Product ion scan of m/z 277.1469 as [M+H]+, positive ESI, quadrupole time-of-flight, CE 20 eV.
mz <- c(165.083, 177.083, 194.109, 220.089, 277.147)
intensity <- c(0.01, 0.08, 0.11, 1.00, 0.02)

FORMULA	C14H17FN4O
RDBE	8
SMILES	Cn1c(CCNC(=O)NC2CC2)nc2c(F)cccc21
